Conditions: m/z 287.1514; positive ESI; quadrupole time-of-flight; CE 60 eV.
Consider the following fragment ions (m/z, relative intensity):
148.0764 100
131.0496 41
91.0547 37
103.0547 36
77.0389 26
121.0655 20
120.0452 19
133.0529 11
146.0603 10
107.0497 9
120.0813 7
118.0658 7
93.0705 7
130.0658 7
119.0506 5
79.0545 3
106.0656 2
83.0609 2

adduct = [M+H]+
neutral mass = 286.1430
precursor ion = C15H19N4O2+
fragments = 148.0764 C9H10NO+; 131.0496 C9H7O+; 103.0547 C8H7+; 91.0547 C7H7+; 77.0389 C6H5+
diagnostic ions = 91.0547 = benzyl/tropylium; 77.0389 = phenyl
formula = C15H18N4O2
rdbe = 9
groups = amide; secondary amine; benzene ring; pyrazole
smiles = c1(N(C)C(=O)C2NCCOc3ccccc32)cnn(C)c1
